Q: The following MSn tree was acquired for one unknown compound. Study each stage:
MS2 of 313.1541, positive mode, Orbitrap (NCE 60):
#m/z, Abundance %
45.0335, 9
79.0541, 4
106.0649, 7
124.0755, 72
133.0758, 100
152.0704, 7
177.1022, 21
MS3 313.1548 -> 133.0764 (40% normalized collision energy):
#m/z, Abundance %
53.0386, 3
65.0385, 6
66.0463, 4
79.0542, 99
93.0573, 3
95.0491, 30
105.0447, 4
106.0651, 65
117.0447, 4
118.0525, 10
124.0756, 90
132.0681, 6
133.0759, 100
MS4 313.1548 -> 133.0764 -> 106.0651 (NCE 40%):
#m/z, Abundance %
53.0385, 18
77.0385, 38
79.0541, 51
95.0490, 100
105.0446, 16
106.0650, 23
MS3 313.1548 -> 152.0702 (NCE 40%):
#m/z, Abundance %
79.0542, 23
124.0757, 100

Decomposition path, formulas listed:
C18H21N2O3+ -(C10H12O3)-> C8H9N2+ -(CHN)-> C7H8N+
C18H21N2O3+ -(C10H11NO)-> C8H10NO2+
Identify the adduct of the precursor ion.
[M+H]+
Top-ranked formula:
C18H20N2O3
Output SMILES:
COc1ccc2c(c1)OCCN(C(=O)c1ncc(C)cc1C)C2
